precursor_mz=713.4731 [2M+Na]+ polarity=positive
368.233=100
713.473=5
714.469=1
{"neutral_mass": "345.2416", "formula": "C20H31N3O2", "precursor_ion": "C40H62N6NaO4+", "rdbe": "7", "instrument": "Bruker timsTOF Pro 2", "collision_energy": "20 eV", "ccs": "271.3"}
